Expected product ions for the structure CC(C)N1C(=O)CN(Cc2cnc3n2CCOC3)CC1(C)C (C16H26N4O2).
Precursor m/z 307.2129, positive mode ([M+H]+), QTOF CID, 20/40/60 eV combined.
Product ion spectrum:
# abundant, > 30 %
307.2132,125.0713
# less abundant, 5–30 %
137.0714,183.1497,84.0808,95.0608,81.0446
# low abundance, ≤ 5 %
72.0808,109.0764,155.1549,141.1030,134.0238
